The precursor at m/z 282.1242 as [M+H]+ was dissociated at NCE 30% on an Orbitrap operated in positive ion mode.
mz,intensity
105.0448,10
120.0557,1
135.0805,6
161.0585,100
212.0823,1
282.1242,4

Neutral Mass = 281.1164
Formula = C16H15N3O2
Smiles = Cc1cc(C)cc(OCc2nc(-c3cccnc3)no2)c1
